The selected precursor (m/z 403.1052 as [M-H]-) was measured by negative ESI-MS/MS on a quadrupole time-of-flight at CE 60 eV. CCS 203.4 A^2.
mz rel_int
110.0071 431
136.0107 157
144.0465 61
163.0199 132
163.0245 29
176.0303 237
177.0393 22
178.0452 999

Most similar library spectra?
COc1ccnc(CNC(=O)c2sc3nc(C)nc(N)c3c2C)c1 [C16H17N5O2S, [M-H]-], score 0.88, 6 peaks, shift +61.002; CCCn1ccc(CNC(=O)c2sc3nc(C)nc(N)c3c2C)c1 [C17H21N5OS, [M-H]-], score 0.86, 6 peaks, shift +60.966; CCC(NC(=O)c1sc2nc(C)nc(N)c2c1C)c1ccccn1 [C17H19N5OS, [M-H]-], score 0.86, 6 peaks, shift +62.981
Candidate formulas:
C15H30Cl2N2O2S2 (-0.2 ppm), C19H18F2N4O2S (+1.5 ppm), C16H16F4N4O4 (+4.2 ppm), C14H24ClF6O2P (+4.5 ppm), C26H22Cl2 (+6.5 ppm); 193 CHNOPSFCl formulas within 10 ppm
Assigned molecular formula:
C19H18F2N4O2S
Precursor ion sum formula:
C19H17F2N4O2S-
Ring/double-bond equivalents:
12
Structural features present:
amide, benzene ring, thiophene, pyrimidine
Which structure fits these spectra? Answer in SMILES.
Cc1nc(N)c2c(C)c(C(=O)NC3CC3c3ccc(OC(F)F)cc3)sc2n1
